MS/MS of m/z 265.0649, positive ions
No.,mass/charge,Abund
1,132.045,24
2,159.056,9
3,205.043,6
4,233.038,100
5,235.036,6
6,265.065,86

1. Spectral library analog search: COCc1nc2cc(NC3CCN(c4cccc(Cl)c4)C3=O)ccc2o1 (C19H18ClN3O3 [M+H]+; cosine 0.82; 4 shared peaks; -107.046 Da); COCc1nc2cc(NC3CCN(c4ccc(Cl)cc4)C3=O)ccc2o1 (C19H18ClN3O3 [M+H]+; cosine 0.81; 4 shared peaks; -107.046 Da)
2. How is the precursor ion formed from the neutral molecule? [M+H]+
3. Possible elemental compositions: C9H13FN2O4S (-1.4 ppm), C12H12N2O3S (+2.9 ppm), C9H10F6O2 (-3.3 ppm); 41 CHNOPSFCl formulas within 10 ppm
4. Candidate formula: C12H12N2O3S
5. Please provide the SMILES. COC(=O)CSc1nc2ccccc2c(=O)n1C
6. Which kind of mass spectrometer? Bruker timsTOF Pro 2
7. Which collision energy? 20 eV
8. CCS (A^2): 152.1
